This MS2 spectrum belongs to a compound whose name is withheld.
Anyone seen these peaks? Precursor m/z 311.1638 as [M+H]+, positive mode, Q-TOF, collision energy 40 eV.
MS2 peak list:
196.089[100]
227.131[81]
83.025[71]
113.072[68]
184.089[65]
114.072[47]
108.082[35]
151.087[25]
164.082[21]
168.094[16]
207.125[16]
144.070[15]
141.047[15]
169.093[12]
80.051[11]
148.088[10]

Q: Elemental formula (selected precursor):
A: C13H20FN6O2+
Q: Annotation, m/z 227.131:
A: C10H16FN4O+
Q: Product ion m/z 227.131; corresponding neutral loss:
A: C3H4N2O
Q: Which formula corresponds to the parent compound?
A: C13H19FN6O2
Q: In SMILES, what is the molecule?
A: Cc1noc(CN(C)CC2CC(F)CN2c2nnc(C)o2)n1
